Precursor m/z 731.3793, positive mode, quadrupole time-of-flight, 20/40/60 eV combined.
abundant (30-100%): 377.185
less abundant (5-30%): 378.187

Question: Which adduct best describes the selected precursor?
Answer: [2M+Na]+
Question: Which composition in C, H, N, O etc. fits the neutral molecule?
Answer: C21H26N2O3
